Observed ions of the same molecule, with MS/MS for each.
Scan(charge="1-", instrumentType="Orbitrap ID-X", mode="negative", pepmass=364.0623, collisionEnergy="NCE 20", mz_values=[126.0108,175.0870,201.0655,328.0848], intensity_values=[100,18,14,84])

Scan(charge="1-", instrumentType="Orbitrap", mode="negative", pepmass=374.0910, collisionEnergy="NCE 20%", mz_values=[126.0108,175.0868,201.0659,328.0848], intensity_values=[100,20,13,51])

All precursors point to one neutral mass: 329.0929 from 364.0623 as [M+Cl]-, 329.0928 from 374.0910 as [M+HCOO]-.
Top-ranked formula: C17H16ClN3O2
Annotate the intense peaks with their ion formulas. from the [M+Cl]- precursor, 328.0848 C17H15ClN3O2-; 175.0870 C10H11N2O-
Assigned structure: O=C(Nc1ccc(Cl)cc1)Nc1ccc(N2CCCC2=O)cc1
What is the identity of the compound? 1-(4-chlorophenyl)-3-[4-(2-oxopyrrolidin-1-yl)phenyl]urea
